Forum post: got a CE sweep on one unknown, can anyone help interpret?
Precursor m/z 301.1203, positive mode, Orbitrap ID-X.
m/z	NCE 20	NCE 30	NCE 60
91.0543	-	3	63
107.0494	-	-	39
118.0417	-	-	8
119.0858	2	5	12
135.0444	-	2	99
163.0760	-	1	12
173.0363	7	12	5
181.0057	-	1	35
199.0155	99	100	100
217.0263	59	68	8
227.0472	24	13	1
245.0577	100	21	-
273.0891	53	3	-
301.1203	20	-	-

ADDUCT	[M+H]+
FORMULA	C14H21O5P
SMILES	CCOC(=O)c1ccc(CP(=O)(OCC)OCC)cc1
